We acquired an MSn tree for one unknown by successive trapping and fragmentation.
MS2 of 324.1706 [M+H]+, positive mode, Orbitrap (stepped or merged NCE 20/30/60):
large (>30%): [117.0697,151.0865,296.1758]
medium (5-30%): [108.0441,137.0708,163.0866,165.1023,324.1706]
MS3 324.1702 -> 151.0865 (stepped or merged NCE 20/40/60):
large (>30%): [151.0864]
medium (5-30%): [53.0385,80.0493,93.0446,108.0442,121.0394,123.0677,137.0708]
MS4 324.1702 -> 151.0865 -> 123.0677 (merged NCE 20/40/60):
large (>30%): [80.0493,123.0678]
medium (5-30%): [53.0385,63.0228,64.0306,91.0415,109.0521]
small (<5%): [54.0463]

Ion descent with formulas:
C19H22N3O2+ -(C11H11NO)-> C8H11N2O+ -(CH2N)-> C7H9NO+
Q: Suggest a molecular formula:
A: C19H21N3O2
Q: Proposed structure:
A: COc1cc(N2CCN(C3Cc4ccccc4C3)CC2=O)ccn1
